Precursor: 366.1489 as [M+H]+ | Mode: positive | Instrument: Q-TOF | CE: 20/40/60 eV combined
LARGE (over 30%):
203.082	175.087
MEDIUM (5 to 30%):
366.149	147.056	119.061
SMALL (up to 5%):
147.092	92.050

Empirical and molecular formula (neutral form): C17H23N3O4S
What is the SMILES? CCn1c(=O)n(CC(=O)N2CCCC(S(C)(=O)=O)C2)c2ccccc21
